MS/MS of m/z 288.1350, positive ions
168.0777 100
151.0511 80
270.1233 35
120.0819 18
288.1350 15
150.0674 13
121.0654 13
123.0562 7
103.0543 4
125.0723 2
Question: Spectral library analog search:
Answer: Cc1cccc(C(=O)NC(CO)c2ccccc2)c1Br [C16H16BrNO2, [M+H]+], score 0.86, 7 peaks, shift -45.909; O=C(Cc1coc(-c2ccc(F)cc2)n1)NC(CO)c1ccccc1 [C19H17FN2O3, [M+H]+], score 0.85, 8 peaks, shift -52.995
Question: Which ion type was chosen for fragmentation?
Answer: [M+H]+
Question: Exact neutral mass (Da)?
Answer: 287.1270
Question: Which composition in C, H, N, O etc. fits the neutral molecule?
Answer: C15H17N3O3
Question: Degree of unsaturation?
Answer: 9
Question: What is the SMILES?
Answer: c1ccc(C(CO)NC(=O)c2nc(C)c(C)[nH]c2=O)cc1
Question: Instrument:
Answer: Bruker timsTOF Pro 2
Question: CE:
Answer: 20 eV
Question: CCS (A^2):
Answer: 168.9
